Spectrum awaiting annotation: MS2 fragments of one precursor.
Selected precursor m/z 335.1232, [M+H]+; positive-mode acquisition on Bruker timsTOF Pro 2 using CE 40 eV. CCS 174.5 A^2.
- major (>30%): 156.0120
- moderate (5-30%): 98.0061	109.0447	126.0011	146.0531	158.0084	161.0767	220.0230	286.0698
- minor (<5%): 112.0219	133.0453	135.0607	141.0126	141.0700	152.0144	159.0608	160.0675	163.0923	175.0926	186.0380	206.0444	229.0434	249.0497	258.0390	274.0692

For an [M+H]+ ion, the uncharged species has mass 335.1232 - 1.0073 = 334.1159 Da.
With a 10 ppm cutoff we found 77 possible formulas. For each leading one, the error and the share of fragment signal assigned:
C14H20F2N2O3S -1.0 ppm, 93%
C15H13F3N6 +1.6 ppm, 91%
C12H14F4N6O -1.8 ppm, 90%
C17H19FN2O2S +2.4 ppm, 100%
C16H21ClF2O3 +3.6 ppm, 63%
Going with C17H19FN2O2S here - most fragments fit it, +2.4 ppm off, RDBE 9.
Diagnostic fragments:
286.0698 C16H13FNOS+, loss of CH7NO
161.0767 C11H10F+, loss of C6H10N2O2S
156.0120 C6H6NO2S+, loss of C11H14FN
146.0531 C10H7F+, loss of C7H13N2O2S
126.0011 C5H4NOS+, loss of C12H16FNO
109.0447 C7H6F+, loss of C10H14N2O2S; fluorobenzyl
98.0061 C4H4NS+, loss of C13H16FNO2
Each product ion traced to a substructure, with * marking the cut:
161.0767 *CCCCC(*)c1ccc(F)cc1
156.0120 *C(=O)c1csc(COC)n1
126.0011 *c1csc(COC)n1
109.0447 *C(*)c1ccc(F)cc1
Best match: COCc1nc(C(=O)N2CCCCC2c2ccc(F)cc2)cs1 [C17H19FN2O2S]
